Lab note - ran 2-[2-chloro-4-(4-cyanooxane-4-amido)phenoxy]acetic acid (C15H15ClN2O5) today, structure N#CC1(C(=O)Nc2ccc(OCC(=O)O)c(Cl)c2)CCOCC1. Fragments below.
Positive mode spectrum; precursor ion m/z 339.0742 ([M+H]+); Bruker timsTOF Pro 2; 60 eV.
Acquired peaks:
# Mass	norm. int.
80.0498	57.2
83.0483	5.7
90.0348	8.6
93.0570	11.8
98.9990	8.8
106.0282	7.4
142.0058	100.0
